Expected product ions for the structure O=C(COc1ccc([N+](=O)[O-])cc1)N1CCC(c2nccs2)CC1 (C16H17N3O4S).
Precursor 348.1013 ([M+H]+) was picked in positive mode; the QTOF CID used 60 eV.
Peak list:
> 30 %: 112.022 [C5H6NS+]	138.038 [C7H8NS+] | 5–30 %: 82.066 [C5H8N+]	96.081 [C6H10N+]	123.014 [C6H5NS+]	124.021 [C6H6NS+]	125.030 [C6H7NS+]	126.037 [C6H8NS+]
Ion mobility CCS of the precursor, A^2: 170.8
